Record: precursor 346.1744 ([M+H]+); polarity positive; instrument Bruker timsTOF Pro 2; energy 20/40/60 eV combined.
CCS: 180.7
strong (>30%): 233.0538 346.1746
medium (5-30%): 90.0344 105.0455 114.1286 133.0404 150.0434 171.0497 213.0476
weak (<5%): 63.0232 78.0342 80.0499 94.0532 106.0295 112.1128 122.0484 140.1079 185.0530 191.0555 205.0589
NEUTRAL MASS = 345.1664
FORMULA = C16H22F3N3O2
GROUPS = urea, pyridine, trifluoromethyl, long alkyl chain
SMILES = O=C(NCc1ccnc(OCC(F)(F)F)c1)N1CCCCCCC1
